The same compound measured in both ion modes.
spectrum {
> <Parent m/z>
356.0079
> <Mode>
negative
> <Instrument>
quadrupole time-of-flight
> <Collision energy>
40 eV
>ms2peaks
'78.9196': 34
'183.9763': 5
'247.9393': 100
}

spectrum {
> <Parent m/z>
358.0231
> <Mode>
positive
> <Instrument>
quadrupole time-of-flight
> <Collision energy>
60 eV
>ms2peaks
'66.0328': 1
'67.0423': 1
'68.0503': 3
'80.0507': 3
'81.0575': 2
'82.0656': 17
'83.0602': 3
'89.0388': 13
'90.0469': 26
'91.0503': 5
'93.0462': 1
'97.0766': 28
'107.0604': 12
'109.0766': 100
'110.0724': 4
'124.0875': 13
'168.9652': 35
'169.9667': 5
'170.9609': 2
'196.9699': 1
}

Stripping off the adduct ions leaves 357.0152 from 356.0079 as [M-H]-, 357.0158 from 358.0231 as [M+H]+.
Determine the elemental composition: C13H16BrN3O2S. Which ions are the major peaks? from the [M+H]+ precursor, 168.9652 C7H6Br+, 109.0766 C6H9N2+, 97.0766 C5H9N2+, 90.0469 C7H6+, 89.0388 C7H5+. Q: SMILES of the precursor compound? Cc1cc(Br)cc(S(=O)(=O)NCc2cnn(C)c2C)c1.
